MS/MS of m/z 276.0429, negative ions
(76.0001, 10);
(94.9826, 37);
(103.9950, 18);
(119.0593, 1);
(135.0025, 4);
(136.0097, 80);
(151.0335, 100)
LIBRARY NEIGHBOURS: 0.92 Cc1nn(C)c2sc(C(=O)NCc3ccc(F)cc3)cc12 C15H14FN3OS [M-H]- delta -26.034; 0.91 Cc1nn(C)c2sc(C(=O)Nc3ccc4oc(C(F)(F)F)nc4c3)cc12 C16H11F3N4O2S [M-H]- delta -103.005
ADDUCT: [M-H]-
NEUTRAL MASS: 277.0497
FORMULA: C10H10F3N3OS
FRAGMENTS: 151.0335 C7H7N2S-, 136.0097 C6H4N2S-, 103.9950 C3F2NO-
RDBE: 6
SMILES: Cc1nn(C)c2sc(C(=O)NCC(F)(F)F)cc12
INSTRUMENT: Bruker timsTOF Pro 2
COLLISION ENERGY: 40 eV
CCS: 169.0
